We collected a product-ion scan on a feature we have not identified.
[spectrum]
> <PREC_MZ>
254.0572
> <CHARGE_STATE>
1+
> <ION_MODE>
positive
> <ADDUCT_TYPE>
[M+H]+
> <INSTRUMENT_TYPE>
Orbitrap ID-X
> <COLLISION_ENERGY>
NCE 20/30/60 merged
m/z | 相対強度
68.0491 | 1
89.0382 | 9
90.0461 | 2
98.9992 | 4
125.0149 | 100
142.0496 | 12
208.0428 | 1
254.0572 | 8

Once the [M+H]+ adduct is accounted for, M = 254.0572 - 1.0073 = 253.0499 Da.
Mass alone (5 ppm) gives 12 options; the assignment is C12H12ClNO3, error -2.6 ppm, RDBE 7.
Fragment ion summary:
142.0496 C6H8NO3+, loss of C6H5Cl
125.0149 C7H6Cl+, loss of C5H7NO3; chlorobenzyl
89.0382 C7H5+, loss of C5H8ClNO3
Substructure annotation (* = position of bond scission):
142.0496 *CN1CC(C(=O)O)CC1=O
125.0149 *Cc1ccccc1Cl
89.0382 *Cc1ccccc1*
Verdict: O=C(O)C1CC(=O)N(Cc2ccccc2Cl)C1 (formula C12H12ClNO3).
